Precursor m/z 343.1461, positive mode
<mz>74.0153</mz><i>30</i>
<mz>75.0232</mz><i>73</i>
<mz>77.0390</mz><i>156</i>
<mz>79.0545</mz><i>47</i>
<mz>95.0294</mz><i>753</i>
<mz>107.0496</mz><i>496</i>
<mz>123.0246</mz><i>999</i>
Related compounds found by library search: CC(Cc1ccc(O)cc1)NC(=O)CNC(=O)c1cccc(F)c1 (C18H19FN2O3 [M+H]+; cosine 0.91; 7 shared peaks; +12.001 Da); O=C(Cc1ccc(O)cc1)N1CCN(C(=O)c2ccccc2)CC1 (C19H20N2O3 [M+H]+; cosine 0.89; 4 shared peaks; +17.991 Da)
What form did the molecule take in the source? [M+H]+
Monoisotopic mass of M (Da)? 342.1380
What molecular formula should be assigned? C19H19FN2O3
Which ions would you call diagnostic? 77.0390 = phenyl
What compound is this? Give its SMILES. O=C(Cc1cccc(O)c1)N1CCN(C(=O)c2ccc(F)cc2)CC1
MS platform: Bruker timsTOF Pro 2
Collision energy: 60 eV
Collision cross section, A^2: 183.3
